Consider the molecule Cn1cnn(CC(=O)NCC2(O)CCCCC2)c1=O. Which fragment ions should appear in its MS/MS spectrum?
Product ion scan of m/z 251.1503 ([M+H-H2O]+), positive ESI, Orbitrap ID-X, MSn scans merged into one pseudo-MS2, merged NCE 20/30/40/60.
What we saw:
+++ (above 30% of base peak)	55.0290, 67.0540 [C5H7+], 95.0854 [C7H11+], 112.0505 [C4H6N3O+], 157.0720 [C5H9N4O2+]
++ (5-30%)	55.0541 [C4H7+], 93.0697 [C7H9+], 140.0455 [C5H6N3O2+], 251.1503 [C12H19N4O2+]
+ (below 5%)	51.0229 [C4H3+], 53.0385 [C4H5+], 65.0384 [C5H5+], 91.0541 [C7H7+], 95.0490 [C6H7O+], 100.0503 [C3H6N3O+]
